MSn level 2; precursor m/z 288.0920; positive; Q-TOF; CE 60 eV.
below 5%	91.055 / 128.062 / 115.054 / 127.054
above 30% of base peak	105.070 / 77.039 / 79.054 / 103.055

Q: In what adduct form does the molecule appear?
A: [M+H]+
Q: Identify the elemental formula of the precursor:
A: C13H14N5OS+
Q: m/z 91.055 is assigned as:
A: C7H7+
Q: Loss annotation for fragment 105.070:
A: C5H5N5OS
Q: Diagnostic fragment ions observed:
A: 91.055 = benzyl/tropylium, 77.039 = phenyl
Q: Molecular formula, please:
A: C13H13N5OS
Q: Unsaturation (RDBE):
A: 10
Q: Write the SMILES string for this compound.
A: c1ccc(CCSc2nnc(Cn3cncn3)o2)cc1
Q: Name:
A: 2-[(2-phenylethyl)sulfanyl]-5-[(1H-1,2,4-triazol-1-yl)methyl]-1,3,4-oxadiazole
